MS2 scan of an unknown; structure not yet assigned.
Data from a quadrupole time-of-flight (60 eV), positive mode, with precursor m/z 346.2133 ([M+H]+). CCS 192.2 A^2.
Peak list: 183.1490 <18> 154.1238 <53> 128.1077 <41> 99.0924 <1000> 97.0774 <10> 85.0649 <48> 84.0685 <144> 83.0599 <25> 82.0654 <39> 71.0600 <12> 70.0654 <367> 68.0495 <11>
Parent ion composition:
C19H28N3O3+
Assign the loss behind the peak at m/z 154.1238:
C10H12N2O2
Which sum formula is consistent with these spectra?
C19H27N3O3
List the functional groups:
amide; tertiary amine; benzene ring; piperazine
Any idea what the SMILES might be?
CC(C)CC(=O)N1CCN(CC(=O)N2CCOc3ccccc32)CC1
